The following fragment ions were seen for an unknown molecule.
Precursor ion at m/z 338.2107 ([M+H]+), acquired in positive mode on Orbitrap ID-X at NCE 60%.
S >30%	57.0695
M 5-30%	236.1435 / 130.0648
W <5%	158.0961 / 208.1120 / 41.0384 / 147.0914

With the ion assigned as [M+H]+, the free molecule has mass 338.2107 - 1.0073 = 337.2034.
5 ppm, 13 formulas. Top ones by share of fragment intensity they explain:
C14H31N3O4S -0.3 ppm, 92%
C22H27NO2 -2.2 ppm, 99%
C15H24FN7O +2.3 ppm, 98%
The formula C22H27NO2 best accounts for the observed fragments, at -2.2 ppm and RDBE 10.
MS2 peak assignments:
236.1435 C17H18N+, loss of C5H10O2
158.0961 C11H12N+, loss of C11H16O2
57.0695 C4H9+, loss of C18H19NO2; butyl cation
Fragment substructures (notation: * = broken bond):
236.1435 *N1CCCC1C(*)(c1ccccc1)c1ccccc1
57.0695 *C(C)(C)C
The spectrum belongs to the C22H27NO2 compound CC(C)(C)C(=O)N1CCCC1C(O)(c1ccccc1)c1ccccc1.
A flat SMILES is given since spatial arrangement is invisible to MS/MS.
